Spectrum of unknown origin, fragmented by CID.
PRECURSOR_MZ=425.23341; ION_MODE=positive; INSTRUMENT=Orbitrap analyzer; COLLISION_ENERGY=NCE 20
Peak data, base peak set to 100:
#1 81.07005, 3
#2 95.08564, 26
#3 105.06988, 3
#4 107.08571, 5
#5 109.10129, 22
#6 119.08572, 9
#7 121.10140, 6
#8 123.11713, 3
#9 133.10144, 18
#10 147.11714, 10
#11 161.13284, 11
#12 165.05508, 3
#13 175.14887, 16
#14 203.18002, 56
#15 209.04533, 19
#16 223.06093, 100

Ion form [M+H-H2O]+; neutral M computed as 425.23341 + 17.0033 = 442.2367.
56 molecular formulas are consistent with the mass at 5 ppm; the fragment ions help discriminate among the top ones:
C23H35FO7 0.0 ppm, 100%
C27H38OS2 +0.7 ppm, 99%
C19H34N6O4S +1.1 ppm, 100%
C17H36F2N6OS2 +1.6 ppm, 100%
C26H34O6 +2.6 ppm, 100%
Tied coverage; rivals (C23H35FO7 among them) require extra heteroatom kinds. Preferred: C26H34O6, +2.6 ppm, RDBE 10.
Taking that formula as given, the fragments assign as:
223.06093 C11H11O5+, loss of C15H22
209.04533 C10H9O5+, loss of C16H24
203.18002 C15H23+, loss of C11H10O5
175.14887 C13H19+, loss of C13H14O5
161.13284 C12H17+, loss of C14H16O5
147.11714 C11H15+, loss of C15H18O5
133.10144 C10H13+, loss of C16H20O5
109.10129 C8H13+, loss of C18H20O5
95.08564 C7H11+, loss of C19H22O5
Q: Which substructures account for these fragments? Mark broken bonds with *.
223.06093 *Oc1c(OC)cc2ccc(=O)oc2c1OC
203.18002 *CC1C(C)=CCC2C(C)(C)C(*)CCC12C
Natural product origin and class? Shikimates and Phenylpropanoids; Coumarins
Best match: COc1cc2ccc(=O)oc2c(OC)c1OCC1C(C)=CCC2C(C)(C)C(O)CCC12C [C26H34O6]
